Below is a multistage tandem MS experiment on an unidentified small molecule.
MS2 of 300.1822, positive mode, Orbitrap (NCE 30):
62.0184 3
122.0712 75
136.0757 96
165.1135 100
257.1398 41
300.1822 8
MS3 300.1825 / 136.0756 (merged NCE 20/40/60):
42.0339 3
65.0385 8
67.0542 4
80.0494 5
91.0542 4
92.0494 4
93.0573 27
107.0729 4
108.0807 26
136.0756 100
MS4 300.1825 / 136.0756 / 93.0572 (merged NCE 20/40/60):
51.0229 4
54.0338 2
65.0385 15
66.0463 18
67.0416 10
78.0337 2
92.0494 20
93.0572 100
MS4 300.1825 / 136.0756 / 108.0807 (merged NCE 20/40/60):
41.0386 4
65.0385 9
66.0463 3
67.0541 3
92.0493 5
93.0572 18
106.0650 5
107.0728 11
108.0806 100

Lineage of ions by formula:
C16H22N5O+, minus C8H12N4 gives C8H10NO+, minus C2H3O gives C6H7N+
C16H22N5O+, minus C8H12N4 gives C8H10NO+, minus CO gives C7H10N+
Anyone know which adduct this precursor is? [M+H]+. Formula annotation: C16H21N5O. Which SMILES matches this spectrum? Cc1cc(C)c(CNc2ncnc3c2CN(C)CC3)c(=O)[nH]1. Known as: 4,6-dimethyl-3-[({6-methyl-5H,6H,7H,8H-pyrido[4,3-d]pyrimidin-4-yl}amino)methyl]-1,2-dihydropyridin-2-one.
